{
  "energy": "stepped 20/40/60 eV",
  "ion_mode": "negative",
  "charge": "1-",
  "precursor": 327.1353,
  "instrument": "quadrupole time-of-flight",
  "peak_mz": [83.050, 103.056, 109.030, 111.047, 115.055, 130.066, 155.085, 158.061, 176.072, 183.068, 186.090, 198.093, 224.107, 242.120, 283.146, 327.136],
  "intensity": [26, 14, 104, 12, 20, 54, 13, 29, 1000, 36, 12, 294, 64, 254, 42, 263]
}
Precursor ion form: [M-H]-. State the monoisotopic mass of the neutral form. 328.1423. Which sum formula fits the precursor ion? C18H19N2O4-. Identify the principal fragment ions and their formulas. 283.146 C17H19N2O2-; 242.120 C15H16NO2-; 198.093 C13H12NO-; 176.072 C10H10NO2-; 130.066 C9H8N-. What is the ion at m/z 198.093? C13H12NO-. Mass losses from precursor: CO2 (carbon dioxide) to 283.146. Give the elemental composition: C18H20N2O4. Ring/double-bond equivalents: 10. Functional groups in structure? carboxylic acid, amide, benzene ring. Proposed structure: Cc1noc(C)c1C(C)C(=O)N1Cc2ccccc2CC1C(=O)O.
